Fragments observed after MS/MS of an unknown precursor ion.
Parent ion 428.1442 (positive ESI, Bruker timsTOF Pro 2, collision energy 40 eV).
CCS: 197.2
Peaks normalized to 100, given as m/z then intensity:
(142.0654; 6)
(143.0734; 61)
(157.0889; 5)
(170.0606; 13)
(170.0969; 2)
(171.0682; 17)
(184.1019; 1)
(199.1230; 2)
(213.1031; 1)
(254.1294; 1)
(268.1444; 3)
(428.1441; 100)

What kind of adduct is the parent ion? [M+H]+. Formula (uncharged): C22H22FN3O3S. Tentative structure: Cc1cc(C(=O)N2CCCN(S(=O)(=O)c3ccc(F)cc3)CC2)c2ccccc2n1.
